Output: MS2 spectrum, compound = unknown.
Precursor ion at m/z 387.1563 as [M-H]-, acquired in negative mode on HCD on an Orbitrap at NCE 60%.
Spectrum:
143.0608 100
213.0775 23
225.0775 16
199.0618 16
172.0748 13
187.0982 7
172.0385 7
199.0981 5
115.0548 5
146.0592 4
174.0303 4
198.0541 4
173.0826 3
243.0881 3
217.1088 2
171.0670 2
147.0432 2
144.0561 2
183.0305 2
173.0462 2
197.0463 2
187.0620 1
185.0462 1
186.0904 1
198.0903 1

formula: C21H20N6O2
smiles: O=C(Nc1ccc2nc(N3CCOCC3)[nH]c2c1)c1cn[nH]c1-c1ccccc1
